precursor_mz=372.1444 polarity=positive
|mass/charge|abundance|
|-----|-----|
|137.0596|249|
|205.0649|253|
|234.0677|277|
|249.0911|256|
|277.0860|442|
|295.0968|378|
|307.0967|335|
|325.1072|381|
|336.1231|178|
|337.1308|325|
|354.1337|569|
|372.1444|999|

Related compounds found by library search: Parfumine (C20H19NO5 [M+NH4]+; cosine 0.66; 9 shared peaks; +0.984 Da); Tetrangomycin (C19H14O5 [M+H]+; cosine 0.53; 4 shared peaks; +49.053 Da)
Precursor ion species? [M+H]+
Molecular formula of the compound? C20H21NO6
What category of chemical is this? Organoheterocyclic compounds > Tetrahydroisoquinolines
Structural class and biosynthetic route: Alkaloids; Tyrosine alkaloids
What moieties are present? phenol, alcohol, methoxy, benzene ring
In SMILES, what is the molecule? COc1cc2c(cc1O)C1(Cc3ccc4c(c3C1O)OCO4)[N+](C)([O-])CC2
Compound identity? Fumaritine N-oxide
Which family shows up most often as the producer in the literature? Papaveraceae
Instrument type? Orbitrap ID-X
Energy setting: merged NCE 20/30/60
